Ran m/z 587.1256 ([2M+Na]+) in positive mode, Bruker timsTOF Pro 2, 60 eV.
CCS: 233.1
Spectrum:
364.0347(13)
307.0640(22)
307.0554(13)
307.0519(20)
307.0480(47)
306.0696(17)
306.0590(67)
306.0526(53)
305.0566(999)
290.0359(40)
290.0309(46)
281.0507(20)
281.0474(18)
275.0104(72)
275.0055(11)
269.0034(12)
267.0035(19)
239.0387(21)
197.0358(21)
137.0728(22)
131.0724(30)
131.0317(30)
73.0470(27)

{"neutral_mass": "282.0674", "formula": "C12H14N2O4S", "precursor_ion": "C24H28N4NaO8S2+", "fragments": "305.0566 C12H14N2NaO4S+", "smiles": "c1ccnn1S(=O)(=O)c1cc(OC)c(C)cc1OC", "name": "1-(2,5-dimethoxy-4-methylbenzenesulfonyl)-1H-pyrazole"}
